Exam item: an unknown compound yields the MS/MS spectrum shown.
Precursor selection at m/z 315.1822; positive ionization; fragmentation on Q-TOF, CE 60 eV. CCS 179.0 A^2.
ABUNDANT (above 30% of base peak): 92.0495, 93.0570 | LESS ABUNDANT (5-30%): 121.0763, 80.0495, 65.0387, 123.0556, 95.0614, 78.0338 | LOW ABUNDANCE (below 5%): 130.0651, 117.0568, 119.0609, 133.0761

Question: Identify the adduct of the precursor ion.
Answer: [M+H]+
Question: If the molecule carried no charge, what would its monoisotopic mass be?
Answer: 314.1743
Question: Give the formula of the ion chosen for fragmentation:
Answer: C17H23N4O2+
Question: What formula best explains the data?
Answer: C17H22N4O2
Question: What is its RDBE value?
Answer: 9
Question: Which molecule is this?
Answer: 2-{[4-(3-cyclopropyl-1,2,4-oxadiazol-5-yl)-4-methoxypiperidin-1-yl]methyl}pyridine
Question: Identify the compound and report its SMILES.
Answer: COC1(c2nc(C3CC3)no2)CCN(Cc2ccccn2)CC1
